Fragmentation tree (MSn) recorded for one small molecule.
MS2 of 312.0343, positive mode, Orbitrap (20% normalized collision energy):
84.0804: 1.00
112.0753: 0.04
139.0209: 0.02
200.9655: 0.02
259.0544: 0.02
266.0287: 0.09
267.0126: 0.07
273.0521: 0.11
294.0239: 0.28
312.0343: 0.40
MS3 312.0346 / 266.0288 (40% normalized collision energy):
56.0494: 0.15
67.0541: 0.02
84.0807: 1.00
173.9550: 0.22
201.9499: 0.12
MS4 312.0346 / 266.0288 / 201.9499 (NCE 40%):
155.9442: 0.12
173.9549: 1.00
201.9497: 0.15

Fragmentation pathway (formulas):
C12H15BrN3O2+, minus CH2O2 gives C11H13BrN3+
Adduct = [M+H]+
Formula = C12H14BrN3O2
Smiles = C1CCCC(NC(=O)c2ccc(Br)cn2)C(=O)N1
